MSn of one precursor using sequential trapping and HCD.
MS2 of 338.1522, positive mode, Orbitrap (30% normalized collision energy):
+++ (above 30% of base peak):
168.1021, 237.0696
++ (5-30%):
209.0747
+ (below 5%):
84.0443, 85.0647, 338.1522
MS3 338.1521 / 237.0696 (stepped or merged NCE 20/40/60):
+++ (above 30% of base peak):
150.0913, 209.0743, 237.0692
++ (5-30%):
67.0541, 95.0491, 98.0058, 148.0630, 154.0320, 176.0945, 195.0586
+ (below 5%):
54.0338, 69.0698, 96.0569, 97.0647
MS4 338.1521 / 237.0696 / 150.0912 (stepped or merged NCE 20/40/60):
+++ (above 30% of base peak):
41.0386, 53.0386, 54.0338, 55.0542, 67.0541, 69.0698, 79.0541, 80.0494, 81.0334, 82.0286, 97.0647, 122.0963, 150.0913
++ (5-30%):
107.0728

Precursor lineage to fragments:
C16H24N3O3S+, minus C5H11NO gives C11H13N2O2S+, minus C2HNOS gives C9H12NO+
adduct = [M+H]+
formula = C16H23N3O3S
smiles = CC(C)c1cc(=O)n2c(n1)SCC2CC(=O)NCC1CCCO1
